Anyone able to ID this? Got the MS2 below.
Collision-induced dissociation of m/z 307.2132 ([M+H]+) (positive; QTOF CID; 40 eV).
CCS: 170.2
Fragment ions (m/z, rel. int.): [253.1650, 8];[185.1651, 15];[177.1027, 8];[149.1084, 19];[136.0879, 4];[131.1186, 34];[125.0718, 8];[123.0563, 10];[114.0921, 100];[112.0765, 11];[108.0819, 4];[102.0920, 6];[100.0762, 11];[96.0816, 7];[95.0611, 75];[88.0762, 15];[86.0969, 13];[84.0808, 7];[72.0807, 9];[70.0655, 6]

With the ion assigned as [M+H]+, the free molecule has mass 307.2132 - 1.0073 = 306.2059.
10 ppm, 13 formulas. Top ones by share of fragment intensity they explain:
C16H26N4O2 +1.1 ppm, 98%
C13H27FN4O3 -2.6 ppm, 63%
C9H23FN10O +6.2 ppm, 89%
C12H22N10 +9.9 ppm, 64%
C16H26N4O2 is favoured by the fragmentation data (+1.1 ppm; RDBE 6).
Formulas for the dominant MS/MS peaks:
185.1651 C10H21N2O+, loss of C6H6N2O
149.1084 C9H13N2+, loss of C7H14N2O2
131.1186 C6H15N2O+, loss of C10H12N2O
114.0921 C6H12NO+, loss of C10H15N3O
95.0611 C5H7N2+, loss of C11H20N2O2
88.0762 C4H10NO+, loss of C12H17N3O
86.0969 C5H12N+, loss of C11H15N3O2
Which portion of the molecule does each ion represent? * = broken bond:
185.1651 *N(CC1CC1)CC1CN(C)CCO1
131.1186 *N(*)CC1CN(C)CCO1
114.0921 *CC1CN(C)CCO1
95.0611 *Cc1cnn(C)c1
The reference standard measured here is N-(cyclopropylmethyl)-2-(1-methyl-1H-pyrazol-4-yl)-N-[(4-methylmorpholin-2-yl)methyl]acetamide, C16H26N4O2, Cn1cc(CC(=O)N(CC2CC2)CC2CN(C)CCO2)cn1.
